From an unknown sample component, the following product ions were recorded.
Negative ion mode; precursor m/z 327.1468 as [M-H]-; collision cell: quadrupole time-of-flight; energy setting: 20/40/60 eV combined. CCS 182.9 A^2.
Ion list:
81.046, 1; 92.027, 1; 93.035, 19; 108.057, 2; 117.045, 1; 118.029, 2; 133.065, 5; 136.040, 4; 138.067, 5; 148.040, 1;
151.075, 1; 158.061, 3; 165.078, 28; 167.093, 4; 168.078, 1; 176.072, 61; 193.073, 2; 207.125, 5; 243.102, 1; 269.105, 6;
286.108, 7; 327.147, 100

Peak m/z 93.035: C6H5O-. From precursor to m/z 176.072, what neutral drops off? C7H9N3O. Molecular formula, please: C17H20N4O3. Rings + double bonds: 10. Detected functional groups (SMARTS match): amide; benzene ring. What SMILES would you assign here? C=CCOc1ccccc1C(=O)NCc1nnc(C2CCOC2)[nH]1.
